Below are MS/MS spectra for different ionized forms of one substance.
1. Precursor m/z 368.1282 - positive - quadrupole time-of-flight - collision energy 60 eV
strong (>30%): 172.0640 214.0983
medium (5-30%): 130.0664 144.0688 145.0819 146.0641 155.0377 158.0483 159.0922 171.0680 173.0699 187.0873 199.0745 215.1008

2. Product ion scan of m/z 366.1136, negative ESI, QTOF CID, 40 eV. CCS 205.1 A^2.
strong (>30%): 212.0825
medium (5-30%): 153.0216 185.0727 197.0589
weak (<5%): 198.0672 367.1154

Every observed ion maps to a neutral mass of 367.1209 from 368.1282 as [M+H]+; 367.1209 from 366.1136 as [M-H]-.
Formula	C19H18ClN5O
Fragments	from the [M-H]- precursor, 212.0825 C12H10N3O-, 198.0672 C11H8N3O-, 185.0727 C11H9N2O-, 153.0216 C7H6ClN2-
Smiles	c1cc(-c2ccnn2C)cc(NC(=O)c2nc(C3CC3)ncc2Cl)c1C
Name	5-chloro-2-cyclopropyl-N-[2-methyl-5-(1-methyl-1H-pyrazol-5-yl)phenyl]pyrimidine-4-carboxamide
